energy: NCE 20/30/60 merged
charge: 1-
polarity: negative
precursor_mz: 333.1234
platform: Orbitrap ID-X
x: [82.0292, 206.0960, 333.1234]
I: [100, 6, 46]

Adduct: [M-H]-
Candidate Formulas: C15H19ClN6O (-0.6 ppm), C15H27ClN2S2 (+0.8 ppm), C20H18N2O3 (-3.2 ppm); 32 CHNOPSFCl formulas within 5 ppm
Formula: C20H18N2O3
Precursor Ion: C20H17N2O3-
Rdbe: 13
Smiles: CC(=O)Oc1ccccc1-n1c(C)nc(=O)c(-c2ccccc2)c1C
Name: [2-(2,6-dimethyl-4-oxo-5-phenylpyrimidin-1-yl)phenyl] acetate
